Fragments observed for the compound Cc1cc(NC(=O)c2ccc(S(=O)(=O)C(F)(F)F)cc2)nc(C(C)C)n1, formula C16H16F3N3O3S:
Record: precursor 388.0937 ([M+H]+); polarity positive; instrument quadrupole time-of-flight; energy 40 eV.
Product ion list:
INTENSE [30-100%]: 153.1028	255.1371 [C15H17N3O+] | MODERATE [5-30%]: 84.0448	227.1427 [C14H17N3+] | FAINT [0-5%]: 104.0261	236.9840 [C8H4F3O3S+]	240.1138	388.0955 [C16H17F3N3O3S+]
Collision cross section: 195.9
